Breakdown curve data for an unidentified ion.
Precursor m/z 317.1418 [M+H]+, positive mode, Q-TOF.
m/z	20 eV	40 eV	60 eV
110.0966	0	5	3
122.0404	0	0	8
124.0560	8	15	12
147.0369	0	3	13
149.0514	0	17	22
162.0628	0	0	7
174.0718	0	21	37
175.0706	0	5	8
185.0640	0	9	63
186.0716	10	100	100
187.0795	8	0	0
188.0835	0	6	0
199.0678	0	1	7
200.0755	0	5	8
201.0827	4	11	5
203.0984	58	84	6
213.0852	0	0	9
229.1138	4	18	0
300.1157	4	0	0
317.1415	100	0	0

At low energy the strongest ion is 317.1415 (C16H18FN4O2+), but at high energy 186.0716 (C12H9FN+) outgrows it.
1. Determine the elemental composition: C16H17FN4O2
2. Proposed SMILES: CC1(C2CCN(c3cccc(F)c3C#N)CC2)NC(=O)NC1=O
